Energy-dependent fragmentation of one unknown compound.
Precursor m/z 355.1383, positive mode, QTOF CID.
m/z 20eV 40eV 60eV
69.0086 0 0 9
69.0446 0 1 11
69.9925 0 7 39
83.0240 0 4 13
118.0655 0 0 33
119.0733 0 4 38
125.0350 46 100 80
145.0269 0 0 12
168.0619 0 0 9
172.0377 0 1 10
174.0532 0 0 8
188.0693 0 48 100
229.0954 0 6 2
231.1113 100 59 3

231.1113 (C11H14F3N2+) rules the low-energy spectrum, and 188.0693 (C9H9F3N+) rules the high-energy one.
Adduct	[M+H]+
Fragments	231.1113 C11H14F3N2+; 188.0693 C9H9F3N+; 172.0377 C8H5F3N+; 145.0269 C7H4F3+; 125.0350 C5H5N2O2+; 118.0655 C8H8N+; 83.0240 C3H3N2O+; 69.0446 C3H5N2+
Formula	C16H17F3N4O2
Smiles	Cc1cc(NC(=O)N2CCN(c3ccc(C(F)(F)F)cc3)CC2)no1
